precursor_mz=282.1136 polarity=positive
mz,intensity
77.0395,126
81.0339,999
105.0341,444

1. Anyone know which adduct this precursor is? [M+H]+
2. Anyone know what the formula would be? C17H15NO3
3. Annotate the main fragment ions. 105.0341 C7H5O+; 81.0339 C5H5O+; 77.0395 C6H5+
4. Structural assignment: O=C(c1ccccc1)N(Cc1ccco1)Cc1ccco1
5. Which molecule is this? N,N-bis[(furan-2-yl)methyl]benzamide
6. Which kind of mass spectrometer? Bruker timsTOF Pro 2
7. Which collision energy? 40 eV
